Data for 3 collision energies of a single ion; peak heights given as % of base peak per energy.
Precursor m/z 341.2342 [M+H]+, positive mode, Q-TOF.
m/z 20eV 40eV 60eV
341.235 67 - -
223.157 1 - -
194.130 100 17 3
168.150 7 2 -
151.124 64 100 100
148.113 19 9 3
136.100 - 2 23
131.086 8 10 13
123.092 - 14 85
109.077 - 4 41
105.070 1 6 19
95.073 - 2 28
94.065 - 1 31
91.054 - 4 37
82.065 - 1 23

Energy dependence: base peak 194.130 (C10H16N3O+) at low CE -> 151.124 (C9H15N2+) at high CE.
FORMULA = C20H28N4O
SMILES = Cc1ccccc1C1CC1NC(=O)NC(C)Cc1c(C)nn(C)c1C
NAME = 3-[2-(2-methylphenyl)cyclopropyl]-1-[1-(1,3,5-trimethyl-1H-pyrazol-4-yl)propan-2-yl]urea
